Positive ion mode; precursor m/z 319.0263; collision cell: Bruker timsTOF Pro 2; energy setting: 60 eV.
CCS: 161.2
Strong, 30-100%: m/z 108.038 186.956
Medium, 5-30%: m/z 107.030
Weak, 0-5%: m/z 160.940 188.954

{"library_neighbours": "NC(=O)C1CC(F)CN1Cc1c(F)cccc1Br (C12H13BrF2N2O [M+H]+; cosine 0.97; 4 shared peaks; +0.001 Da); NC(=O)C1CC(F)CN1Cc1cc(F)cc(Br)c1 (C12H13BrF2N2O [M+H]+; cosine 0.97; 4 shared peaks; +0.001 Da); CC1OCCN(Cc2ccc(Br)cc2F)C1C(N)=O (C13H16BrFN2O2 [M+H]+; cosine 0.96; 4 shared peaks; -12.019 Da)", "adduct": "[M+H]+", "formula": "C12H13BrF2N2O", "groups": "amide, tertiary amine, benzene ring, pyrrolidine, aryl fluoride, aryl bromide", "smiles": "NC(=O)C1CC(F)CN1Cc1ccc(Br)c(F)c1"}
